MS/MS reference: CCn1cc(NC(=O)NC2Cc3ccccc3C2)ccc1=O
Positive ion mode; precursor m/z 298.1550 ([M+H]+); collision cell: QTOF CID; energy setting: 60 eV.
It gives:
* picco 66.033: 4
* picco 81.044: 4
* picco 91.030: 21
* picco 93.045: 7
* picco 93.060: 4
* picco 111.056: 2
* picco 112.062: 4
* picco 119.025: 100
* picco 137.035: 45
* picco 139.086: 3
* picco 165.070: 7
Ion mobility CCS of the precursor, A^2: 176.9
